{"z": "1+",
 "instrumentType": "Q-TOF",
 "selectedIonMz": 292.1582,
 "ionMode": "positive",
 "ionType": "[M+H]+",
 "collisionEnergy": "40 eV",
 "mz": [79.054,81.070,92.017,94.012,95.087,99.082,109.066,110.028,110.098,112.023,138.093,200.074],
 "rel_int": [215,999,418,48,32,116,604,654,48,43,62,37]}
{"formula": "C13H25NO4S", "groups": "amide; sulfone; alcohol", "smiles": "C1CCCCC1(O)C(=O)NCCS(=O)(=O)C(C)(C)C"}
